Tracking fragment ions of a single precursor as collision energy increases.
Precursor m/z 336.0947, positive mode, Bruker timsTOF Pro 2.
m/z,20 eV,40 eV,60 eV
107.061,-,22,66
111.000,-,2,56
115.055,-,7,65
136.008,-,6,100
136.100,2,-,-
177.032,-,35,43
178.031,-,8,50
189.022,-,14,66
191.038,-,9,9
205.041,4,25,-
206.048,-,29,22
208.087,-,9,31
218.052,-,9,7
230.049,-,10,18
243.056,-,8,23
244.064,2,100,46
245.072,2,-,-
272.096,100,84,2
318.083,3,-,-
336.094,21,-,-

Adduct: [M+H]+
Fragments: 272.096 C15H15ClN3+, 244.064 C13H11ClN3+, 230.049 C12H9ClN3+, 208.087 C13H10N3+, 206.048 C10H9ClN3+, 189.022 C10H6ClN2+, 111.000 C6H4Cl+
Formula: C16H18ClN3OS
Smiles: N(CC1(S(C)=O)CCC1)c1ccc(-c2ccccc2Cl)nn1
Name: 6-(2-chlorophenyl)-N-[(1-methanesulfinylcyclobutyl)methyl]pyridazin-3-amine
